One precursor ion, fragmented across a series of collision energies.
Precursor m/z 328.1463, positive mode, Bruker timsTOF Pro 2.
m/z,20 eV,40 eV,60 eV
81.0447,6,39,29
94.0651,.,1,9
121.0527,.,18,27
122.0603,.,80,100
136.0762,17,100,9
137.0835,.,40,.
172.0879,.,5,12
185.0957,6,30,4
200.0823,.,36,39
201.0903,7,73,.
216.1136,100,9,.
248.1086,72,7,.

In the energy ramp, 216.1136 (C12H14N3O+) starts as the base peak and 122.0603 (C7H8NO+) ends as it.
ADDUCT: [M+H]+
FRAGMENTS: 248.1086 C14H15FNO2+; 216.1136 C12H14N3O+; 200.0823 C11H10N3O+; 185.0957 C13H13O+; 137.0835 C8H11NO+; 136.0762 C8H10NO+; 122.0603 C7H8NO+; 121.0527 C7H7NO+
FORMULA: C18H18FN3O2
NAME: 5-[(3-fluorophenoxy)methyl]-N-[(1H-imidazol-2-yl)methyl]-2-methoxyaniline
SMILES: COc1ccc(COc2cccc(F)c2)cc1NCc1ncc[nH]1
